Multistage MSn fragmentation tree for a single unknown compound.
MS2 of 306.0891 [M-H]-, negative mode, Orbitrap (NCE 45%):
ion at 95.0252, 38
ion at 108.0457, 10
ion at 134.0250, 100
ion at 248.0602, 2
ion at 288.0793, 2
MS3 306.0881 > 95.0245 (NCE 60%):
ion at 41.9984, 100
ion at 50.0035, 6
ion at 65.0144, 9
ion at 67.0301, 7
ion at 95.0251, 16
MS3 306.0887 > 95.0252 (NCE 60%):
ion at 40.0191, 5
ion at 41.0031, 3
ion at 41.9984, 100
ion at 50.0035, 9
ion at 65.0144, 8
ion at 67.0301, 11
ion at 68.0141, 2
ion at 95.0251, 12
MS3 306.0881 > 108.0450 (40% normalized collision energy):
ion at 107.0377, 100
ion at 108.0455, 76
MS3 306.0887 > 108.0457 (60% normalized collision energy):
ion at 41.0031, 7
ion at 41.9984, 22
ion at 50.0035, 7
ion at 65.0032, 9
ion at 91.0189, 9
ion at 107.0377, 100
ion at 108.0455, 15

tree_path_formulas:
C17H12N3O3- -(C13H9NO2)-> C4H3N2O-
C17H12N3O3- -(C13H9NO2)-> C4H3N2O-
C17H12N3O3- -(C11H6N2O2)-> C6H6NO-
C17H12N3O3- -(C11H6N2O2)-> C6H6NO-
{"formula": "C17H13N3O3", "smiles": "c1ccc(NC(=O)c2cccc(Oc3cnccn3)c2)c(O)c1"}
